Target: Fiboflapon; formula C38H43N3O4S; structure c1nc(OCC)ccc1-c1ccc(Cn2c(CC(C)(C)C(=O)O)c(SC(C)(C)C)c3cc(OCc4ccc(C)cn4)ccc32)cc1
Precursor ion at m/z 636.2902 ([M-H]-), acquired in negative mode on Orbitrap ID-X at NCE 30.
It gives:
89.043 / 0.360 [C4H9S-]; 217.056 / 0.137; 231.072 / 0.081; 323.121 / 0.059 [C19H19N2OS-]; 337.136 / 0.495 [C20H21N2OS-]; 397.191 / 0.047 [C26H25N2O2-]; 429.162 / 1.000; 455.142 / 0.278; 486.232 / 0.051; 546.183 / 0.178; 561.206 / 0.218; 636.287 / 0.199 [C38H42N3O4S-]
